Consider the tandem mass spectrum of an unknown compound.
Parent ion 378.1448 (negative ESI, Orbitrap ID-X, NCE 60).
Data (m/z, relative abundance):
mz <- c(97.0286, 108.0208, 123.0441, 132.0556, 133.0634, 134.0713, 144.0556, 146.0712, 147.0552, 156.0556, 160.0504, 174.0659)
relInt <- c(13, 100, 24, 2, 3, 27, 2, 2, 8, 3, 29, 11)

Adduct [M-H]- -> M = 378.1448 + 1.0073 = 379.1521 Da
Of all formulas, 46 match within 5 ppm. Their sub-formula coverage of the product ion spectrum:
C15H22N7O3P -0.3 ppm, 100%
C21H21N3O4 -3.0 ppm, 100%
C17H17N9O2 +4.1 ppm, 100%
No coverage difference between C21H21N3O4 and C17H17N9O2 was observed; formula = C21H21N3O4 (-3.0 ppm, RDBE 13).
Annotated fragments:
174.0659 C9H8N3O-, loss of C12H12O3
160.0504 C8H6N3O-, loss of C13H14O3
147.0552 C8H7N2O-, loss of C13H13NO3
134.0713 C7H8N3-, loss of C14H12O4
133.0634 C7H7N3-, loss of C14H13O4
123.0441 C7H7O2-, loss of C14H13N3O2
Observed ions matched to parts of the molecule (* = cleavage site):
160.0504 *C(=O)Nc1c(C#N)c(C)c(C)n1*
134.0713 *Nc1c(C#N)c(C)c(C)n1*
133.0634 *Nc1c(C#N)c(C)c(C)n1*
123.0441 *Oc1ccccc1OC
The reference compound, COc1ccccc1OCC(=O)Nc1c(C#N)c(C)c(C)n1Cc1ccco1, has the formula C21H21N3O4.
Closely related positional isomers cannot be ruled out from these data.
